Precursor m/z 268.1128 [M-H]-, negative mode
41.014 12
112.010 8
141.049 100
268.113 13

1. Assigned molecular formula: C12H19N3O2S
2. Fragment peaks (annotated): 141.049 C6H9N2S-, 112.010 C4H4N2S-, 41.014 CHN2-
3. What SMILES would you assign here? O1CCCC1CNC(=O)Nc1nc(CC)c(C)s1
4. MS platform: Orbitrap ID-X
5. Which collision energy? NCE 20/30/60 merged
